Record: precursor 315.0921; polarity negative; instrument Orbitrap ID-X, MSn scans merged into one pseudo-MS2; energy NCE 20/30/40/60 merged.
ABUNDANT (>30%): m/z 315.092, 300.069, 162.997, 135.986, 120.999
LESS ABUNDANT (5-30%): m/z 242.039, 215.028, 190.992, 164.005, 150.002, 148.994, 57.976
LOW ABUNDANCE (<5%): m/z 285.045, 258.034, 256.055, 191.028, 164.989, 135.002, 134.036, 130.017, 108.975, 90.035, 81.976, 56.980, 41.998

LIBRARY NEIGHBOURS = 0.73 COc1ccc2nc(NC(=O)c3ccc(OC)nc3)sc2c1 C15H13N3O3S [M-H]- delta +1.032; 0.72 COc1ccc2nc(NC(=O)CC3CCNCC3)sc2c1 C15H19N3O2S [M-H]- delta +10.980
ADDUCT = [M-H]-
NEUTRAL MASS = 316.0994
CANDIDATE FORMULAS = C15H16N4O2S (-0.1 ppm), C15H22ClO3P (-0.4 ppm), C13H18FN2O4P (+1.8 ppm), C9H22Cl2N6S (-3.1 ppm); 29 CHNOPSFCl formulas within 5 ppm
FORMULA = C15H16N4O2S
FRAGMENTS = 300.069 C14H12N4O2S-, 190.992 C8H3N2O2S-, 164.005 C7H4N2OS-, 162.997 C7H3N2OS-, 120.999 C6H3NS-
SMILES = CCn1nc(C)cc1C(=O)Nc1nc2ccc(OC)cc2s1
